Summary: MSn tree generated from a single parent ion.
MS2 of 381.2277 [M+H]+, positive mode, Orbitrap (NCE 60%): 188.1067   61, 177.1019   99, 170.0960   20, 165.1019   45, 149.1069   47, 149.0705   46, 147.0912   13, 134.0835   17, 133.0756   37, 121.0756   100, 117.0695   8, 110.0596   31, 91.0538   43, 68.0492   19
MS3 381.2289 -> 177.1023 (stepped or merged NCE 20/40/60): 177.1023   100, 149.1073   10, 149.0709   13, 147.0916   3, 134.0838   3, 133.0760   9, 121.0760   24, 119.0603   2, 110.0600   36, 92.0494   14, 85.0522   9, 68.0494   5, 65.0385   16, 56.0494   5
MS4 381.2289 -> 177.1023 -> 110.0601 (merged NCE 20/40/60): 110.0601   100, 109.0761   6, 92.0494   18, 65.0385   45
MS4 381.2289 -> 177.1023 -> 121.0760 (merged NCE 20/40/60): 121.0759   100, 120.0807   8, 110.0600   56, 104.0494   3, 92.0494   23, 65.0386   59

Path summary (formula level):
C22H29N4O2+ -(C12H16N2O)-> C10H13N2O+ -(C4H5N)-> C6H8NO+
C22H29N4O2+ -(C12H16N2O)-> C10H13N2O+ -(C3H4O)-> C7H9N2+
{"formula": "C22H28N4O2", "smiles": "C1COCCN1c1ncccc1CNC(=O)N1CCCC1Cc1ccccc1"}
